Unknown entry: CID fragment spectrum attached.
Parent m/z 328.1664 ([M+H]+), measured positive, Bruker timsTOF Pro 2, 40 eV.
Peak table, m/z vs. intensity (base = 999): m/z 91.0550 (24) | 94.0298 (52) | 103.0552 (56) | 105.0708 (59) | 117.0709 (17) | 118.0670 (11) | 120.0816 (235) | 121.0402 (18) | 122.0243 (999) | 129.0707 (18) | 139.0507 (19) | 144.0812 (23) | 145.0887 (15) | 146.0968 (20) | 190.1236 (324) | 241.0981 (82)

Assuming [M+H]+, what neutral mass results? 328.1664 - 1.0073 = 327.1591 Da.
10 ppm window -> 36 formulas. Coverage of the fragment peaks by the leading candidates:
C18H21N3O3 +2.5 ppm, 99%
C13H22ClN7O +5.2 ppm, 99%
C12H22N7O2P +5.7 ppm, 100%
C11H18FN9O2 +7.3 ppm, 100%
Tie-break: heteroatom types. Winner C18H21N3O3 (+2.5 ppm, RDBE 10); runner-up C12H22N7O2P needs more element kinds.
Candidate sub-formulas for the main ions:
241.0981 C14H13N2O2+, loss of morpholine (C4H9NO)
190.1236 C12H16NO+, loss of C6H6N2O2
122.0243 C6H4NO2+, loss of C12H18N2O
120.0816 C8H10N+, loss of C10H12N2O3
105.0708 C8H9+, loss of C10H13N3O3
103.0552 C8H7+, loss of C10H15N3O3
94.0298 C5H4NO+, loss of C13H18N2O2
Give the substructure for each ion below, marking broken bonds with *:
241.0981 *CC(NC(=O)c1ccc(O)nc1)c1ccccc1
190.1236 *C(CN1CCOCC1)c1ccccc1
122.0243 *C(=O)c1ccc(O)nc1
120.0816 *CC(N*)c1ccccc1
Compound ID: 6-hydroxy-N-[2-(morpholin-4-yl)-1-phenylethyl]pyridine-3-carboxamide; molecular formula C18H21N3O3; SMILES O=C(NC(CN1CCOCC1)c1ccccc1)c1ccc(O)nc1
